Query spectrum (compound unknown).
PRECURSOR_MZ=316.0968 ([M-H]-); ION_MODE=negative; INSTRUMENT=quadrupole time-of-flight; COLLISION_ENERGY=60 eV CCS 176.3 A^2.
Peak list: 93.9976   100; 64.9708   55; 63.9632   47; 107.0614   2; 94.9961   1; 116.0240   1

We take [M-H]-, so the intact neutral weighs 316.0968 + 1.0073 = 317.1041 Da.
52 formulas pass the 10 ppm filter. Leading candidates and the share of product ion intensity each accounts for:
C12H19N3O5S -1.5 ppm, 100%
C11H25FNO2PS2 -2.4 ppm, 99%
C12H22ClF2NO2S +4.1 ppm, 99%
C10H18F3N3O3S +6.2 ppm, 99%
C10H24NO6PS -6.7 ppm, 99%
Since C12H19N3O5S explains more fragment intensity than any rival, it was chosen (-1.5 ppm, RDBE 5).
Annotated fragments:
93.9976 CH4NO2S-, loss of C11H14N2O3
64.9708 HO2S-, loss of C12H17N3O3
63.9632 O2S-, loss of C12H18N3O3
Which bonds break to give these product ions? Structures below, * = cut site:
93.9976 *S(=O)(=O)NC
Output: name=N-(1,1-dimethoxypropan-2-yl)-6-(methylsulfamoyl)pyridine-3-carboxamide; formula=C12H19N3O5S; smiles=CNS(=O)(=O)c1ccc(C(=O)NC(C)C(OC)OC)cn1
